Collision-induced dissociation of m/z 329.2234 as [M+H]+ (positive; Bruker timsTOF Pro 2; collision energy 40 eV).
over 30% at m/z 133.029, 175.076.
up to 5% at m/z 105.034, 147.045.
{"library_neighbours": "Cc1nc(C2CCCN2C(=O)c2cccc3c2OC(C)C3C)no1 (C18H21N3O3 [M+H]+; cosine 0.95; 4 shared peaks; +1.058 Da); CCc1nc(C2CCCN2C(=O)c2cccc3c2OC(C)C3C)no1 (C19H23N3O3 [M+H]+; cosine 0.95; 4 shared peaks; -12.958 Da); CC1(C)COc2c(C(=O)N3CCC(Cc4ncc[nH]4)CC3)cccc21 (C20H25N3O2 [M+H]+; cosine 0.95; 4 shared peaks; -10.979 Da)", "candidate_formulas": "C17H29FN2O3 (-0.3 ppm), C19H33ClO2 (-2.4 ppm), C20H28N2O2 (+3.2 ppm), C13H25FN8O (+7.9 ppm); 19 CHNOPSFCl formulas within 10 ppm", "formula": "C20H28N2O2", "fragments": "175.076 C11H11O2+, 133.029 C8H5O2+", "groups": "amide; nitrile; benzene ring", "smiles": "C(C)C(CC)CN(CCC#N)C(=O)c1cccc2c1OC(C)(C)C2"}
